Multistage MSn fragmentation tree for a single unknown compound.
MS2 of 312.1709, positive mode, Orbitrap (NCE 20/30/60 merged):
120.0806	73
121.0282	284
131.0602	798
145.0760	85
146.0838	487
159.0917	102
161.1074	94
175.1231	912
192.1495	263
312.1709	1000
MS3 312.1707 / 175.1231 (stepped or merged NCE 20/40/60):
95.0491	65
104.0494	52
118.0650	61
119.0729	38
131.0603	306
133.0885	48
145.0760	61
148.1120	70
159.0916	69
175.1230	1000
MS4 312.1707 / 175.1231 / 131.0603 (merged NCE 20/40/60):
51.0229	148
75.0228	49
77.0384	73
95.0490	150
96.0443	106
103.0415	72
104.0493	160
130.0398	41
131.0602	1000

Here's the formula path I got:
C18H22N3O2+, minus C7H7NO2 gives C11H15N2+, minus C3H8 gives C8H7N2+
Q: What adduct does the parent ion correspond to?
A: [M+H]+
Q: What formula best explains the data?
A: C18H21N3O2
Q: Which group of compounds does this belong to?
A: Benzenoids > Benzene and substituted derivatives > Benzoic acids and derivatives
Q: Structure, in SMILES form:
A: CCN(CC)c1ccc(C=NNC(=O)c2ccc(O)cc2)cc1
